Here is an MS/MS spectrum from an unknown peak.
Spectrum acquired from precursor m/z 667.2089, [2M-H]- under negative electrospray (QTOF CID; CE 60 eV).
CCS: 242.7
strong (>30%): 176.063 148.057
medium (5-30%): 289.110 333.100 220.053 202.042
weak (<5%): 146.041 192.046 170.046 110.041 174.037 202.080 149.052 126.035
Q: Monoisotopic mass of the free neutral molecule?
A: 334.1077
Q: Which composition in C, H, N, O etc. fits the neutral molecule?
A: C15H15FN4O4
Q: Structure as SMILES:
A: Cc1c(C(=O)N2CCOCC2C(=O)O)nnn1-c1ccc(F)cc1
